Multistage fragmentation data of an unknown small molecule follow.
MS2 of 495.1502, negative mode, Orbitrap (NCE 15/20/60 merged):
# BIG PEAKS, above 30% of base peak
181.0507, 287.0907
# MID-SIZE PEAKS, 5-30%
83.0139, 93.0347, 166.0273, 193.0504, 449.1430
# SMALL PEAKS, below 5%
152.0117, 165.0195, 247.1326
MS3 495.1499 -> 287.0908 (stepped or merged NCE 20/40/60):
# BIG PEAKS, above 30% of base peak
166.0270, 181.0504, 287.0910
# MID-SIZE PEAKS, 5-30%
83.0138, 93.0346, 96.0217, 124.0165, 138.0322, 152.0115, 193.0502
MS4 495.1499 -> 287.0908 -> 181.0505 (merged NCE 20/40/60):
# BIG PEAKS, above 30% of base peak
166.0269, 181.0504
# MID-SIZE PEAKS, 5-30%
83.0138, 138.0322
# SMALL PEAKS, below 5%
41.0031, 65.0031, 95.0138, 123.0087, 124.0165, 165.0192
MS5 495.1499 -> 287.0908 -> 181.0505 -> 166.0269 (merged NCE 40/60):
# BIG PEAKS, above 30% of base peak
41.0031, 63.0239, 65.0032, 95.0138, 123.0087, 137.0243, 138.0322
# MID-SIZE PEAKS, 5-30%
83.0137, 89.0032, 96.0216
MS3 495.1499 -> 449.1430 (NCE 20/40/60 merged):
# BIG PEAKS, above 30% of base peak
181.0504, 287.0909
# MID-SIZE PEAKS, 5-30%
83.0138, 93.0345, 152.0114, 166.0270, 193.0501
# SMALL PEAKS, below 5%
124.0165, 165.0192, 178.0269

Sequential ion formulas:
C23H27O12- -(C7H12O7)-> C16H15O5- -(C7H6O)-> C9H9O4- -(CH3)-> C8H6O4-
C23H27O12- -(CH2O2)-> C22H25O10-
{"adduct": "[M+HCOO]-", "formula": "C22H26O10", "class": "Flavonoid glycosides", "smiles": "C(O)C1OC(Oc2cc(O)cc(O)c2C(=O)CCc2ccc(OC)cc2)C(O)C(O)C1O", "name": "4-Methoxyphlorizin", "reported_from": "Iryanthera sagotiana"}
